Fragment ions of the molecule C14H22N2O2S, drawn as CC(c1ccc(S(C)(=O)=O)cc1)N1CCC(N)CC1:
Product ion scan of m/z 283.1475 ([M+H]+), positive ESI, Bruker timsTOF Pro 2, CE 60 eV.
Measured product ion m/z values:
**LARGE, > 30 %** 77.040 [C6H5+]; 103.055 [C8H7+]; 91.055 [C7H7+]; 121.066; 93.071 [C7H9+]
**SMALL, ≤ 5 %** 102.047 [C8H6+]; 84.082 [C5H10N+]; 94.042
Ion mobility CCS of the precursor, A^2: 171.7
